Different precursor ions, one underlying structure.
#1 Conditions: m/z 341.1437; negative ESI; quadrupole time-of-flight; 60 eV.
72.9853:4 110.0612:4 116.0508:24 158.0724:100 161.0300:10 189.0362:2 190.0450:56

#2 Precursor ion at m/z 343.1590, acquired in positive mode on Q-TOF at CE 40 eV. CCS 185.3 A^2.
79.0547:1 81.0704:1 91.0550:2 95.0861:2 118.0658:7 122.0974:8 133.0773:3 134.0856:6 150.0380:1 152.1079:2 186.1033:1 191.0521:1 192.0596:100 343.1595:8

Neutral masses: 342.1510 from 341.1437 as [M-H]-; 342.1517 from 343.1590 as [M+H]+.
Question: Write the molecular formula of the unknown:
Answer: C18H22N4OS
Question: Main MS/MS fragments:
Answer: from the [M-H]- precursor, 190.0450 C9H8N3S-, 158.0724 C9H8N3-, 110.0612 C6H8NO-
Question: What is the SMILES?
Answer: Cc1ccc(-c2nnc(SCCCC3(C#N)CCOCC3)[nH]2)cc1
Question: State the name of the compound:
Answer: 4-(3-{[5-(4-methylphenyl)-4H-1,2,4-triazol-3-yl]sulfanyl}propyl)oxane-4-carbonitrile
